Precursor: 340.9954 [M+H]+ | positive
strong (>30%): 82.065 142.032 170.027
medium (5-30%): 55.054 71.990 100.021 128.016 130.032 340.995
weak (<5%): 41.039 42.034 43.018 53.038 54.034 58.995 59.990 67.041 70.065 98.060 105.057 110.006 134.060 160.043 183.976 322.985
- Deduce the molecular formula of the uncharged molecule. C13H13BrN2O2S
- Calculated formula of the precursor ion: C13H14BrN2O2S+
- Identified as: N-(2-bromophenyl)-2-[(4,5-dimethyl-1,3-oxazol-2-yl)sulfanyl]acetamide
- Assigned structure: c1(Br)ccccc1NC(=O)CSc1nc(C)c(C)o1
- Instrument: Orbitrap ID-X, MSn scans merged into one pseudo-MS2
- Which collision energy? stepped or merged NCE 20/30/40/60
